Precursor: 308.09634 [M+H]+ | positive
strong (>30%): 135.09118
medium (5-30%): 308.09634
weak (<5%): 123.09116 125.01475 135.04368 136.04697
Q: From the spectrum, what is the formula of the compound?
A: C15H15ClFN3O
Q: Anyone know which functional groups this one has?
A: amide, benzene ring, pyrazole, aryl fluoride, aryl chloride
Q: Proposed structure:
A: Cn1nc(CNC(=O)c2c(F)cccc2Cl)cc1C1CC1
Q: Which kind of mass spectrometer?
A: Orbitrap ID-X
Q: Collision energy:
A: 20% (normalized)
